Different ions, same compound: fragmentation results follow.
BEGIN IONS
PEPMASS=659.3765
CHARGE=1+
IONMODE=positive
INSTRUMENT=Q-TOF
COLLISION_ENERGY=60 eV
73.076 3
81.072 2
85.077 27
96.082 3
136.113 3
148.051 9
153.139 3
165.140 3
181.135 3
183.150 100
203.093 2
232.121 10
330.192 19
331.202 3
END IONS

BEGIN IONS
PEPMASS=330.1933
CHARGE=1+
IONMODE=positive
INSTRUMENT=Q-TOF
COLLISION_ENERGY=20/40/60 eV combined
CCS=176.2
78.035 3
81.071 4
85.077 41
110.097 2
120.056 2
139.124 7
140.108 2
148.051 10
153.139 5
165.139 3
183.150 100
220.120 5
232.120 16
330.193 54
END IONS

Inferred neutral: 329.1846 from 659.3765 as [2M+H]+, 329.1860 from 330.1933 as [M+H]+
formula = C17H23N5O2
fragments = from the [2M+H]+ precursor, 330.192 C17H24N5O2+, 232.121 C11H14N5O+, 183.150 C10H19N2O+, 148.051 C7H6N3O+, 85.077 C4H9N2+
smiles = c1ccc(-c2noc(CN3CCNCCC34CCOCC4)n2)nc1
